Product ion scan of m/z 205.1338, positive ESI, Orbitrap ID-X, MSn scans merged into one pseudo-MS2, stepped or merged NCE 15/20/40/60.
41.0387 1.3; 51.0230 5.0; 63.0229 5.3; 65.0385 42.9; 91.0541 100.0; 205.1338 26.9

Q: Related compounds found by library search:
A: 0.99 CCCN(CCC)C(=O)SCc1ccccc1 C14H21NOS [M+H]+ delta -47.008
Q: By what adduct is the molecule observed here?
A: [M+H]+
Q: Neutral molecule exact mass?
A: 204.1263
Q: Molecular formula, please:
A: C12H16N2O
Q: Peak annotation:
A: 91.0541 C7H7+; 65.0385 C5H5+; 63.0229 C5H3+; 51.0230 C4H3+
Q: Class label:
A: Benzene and substituted derivatives
Q: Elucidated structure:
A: NCC1CC(=O)N(Cc2ccccc2)C1
Q: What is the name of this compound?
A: Nebracetam
